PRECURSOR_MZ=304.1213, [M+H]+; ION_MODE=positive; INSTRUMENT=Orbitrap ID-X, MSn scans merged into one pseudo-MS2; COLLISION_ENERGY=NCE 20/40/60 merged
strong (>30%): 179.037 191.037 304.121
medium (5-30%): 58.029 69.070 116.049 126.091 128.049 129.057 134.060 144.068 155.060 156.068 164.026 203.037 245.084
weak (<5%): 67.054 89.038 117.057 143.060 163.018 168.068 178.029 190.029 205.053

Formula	C16H18ClN3O
Smiles	CNC(=O)C1CCN(c2ccnc3c(Cl)cccc23)CC1
